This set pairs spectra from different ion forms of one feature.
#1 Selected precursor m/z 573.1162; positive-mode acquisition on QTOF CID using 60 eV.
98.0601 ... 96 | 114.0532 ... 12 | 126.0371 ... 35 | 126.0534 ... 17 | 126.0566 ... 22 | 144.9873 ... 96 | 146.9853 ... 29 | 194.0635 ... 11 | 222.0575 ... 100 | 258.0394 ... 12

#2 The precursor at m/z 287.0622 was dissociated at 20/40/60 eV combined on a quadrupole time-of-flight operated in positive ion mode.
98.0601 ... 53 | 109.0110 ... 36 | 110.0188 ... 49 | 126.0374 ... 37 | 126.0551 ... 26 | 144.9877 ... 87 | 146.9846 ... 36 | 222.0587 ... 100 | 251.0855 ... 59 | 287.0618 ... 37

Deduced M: 286.0545 from 573.1162 as [2M+H]+; 286.0549 from 287.0622 as [M+H]+.
{"formula": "C12H15ClN2O2S", "fragments": "from the [M+H]+ precursor, 251.0855 C12H15N2O2S+, 222.0587 C11H12NO2S+, 144.9877 C6H6ClS+, 110.0188 C6H6S+, 98.0601 C5H8NO+", "smiles": "O=C1CCC(C(=O)NCCc2ccc(Cl)s2)CN1"}
